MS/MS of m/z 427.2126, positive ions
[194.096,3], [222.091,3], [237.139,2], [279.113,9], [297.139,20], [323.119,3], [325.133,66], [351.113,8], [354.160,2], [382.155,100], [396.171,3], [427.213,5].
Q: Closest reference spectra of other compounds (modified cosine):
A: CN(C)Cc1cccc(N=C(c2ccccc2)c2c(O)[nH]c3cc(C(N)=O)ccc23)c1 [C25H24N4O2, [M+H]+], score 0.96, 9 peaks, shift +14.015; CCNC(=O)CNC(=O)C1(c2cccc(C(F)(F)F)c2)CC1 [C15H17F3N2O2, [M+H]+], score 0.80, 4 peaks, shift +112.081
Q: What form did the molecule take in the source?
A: [M+H]+
Q: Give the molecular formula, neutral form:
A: C26H26N4O2
Q: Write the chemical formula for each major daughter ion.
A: 382.155 C24H20N3O2+; 325.133 C22H17N2O+; 297.139 C21H17N2+
Q: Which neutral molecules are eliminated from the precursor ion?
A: C2H7N (dimethylamine or ethylamine) to 382.155
Q: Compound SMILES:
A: CNC(=O)c1ccc2c(C(=Nc3cccc(CN(C)C)c3)c3ccccc3)c(O)[nH]c2c1
Q: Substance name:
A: MEK inhibitor
Q: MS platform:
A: Orbitrap ID-X
Q: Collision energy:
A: 30% (normalized)
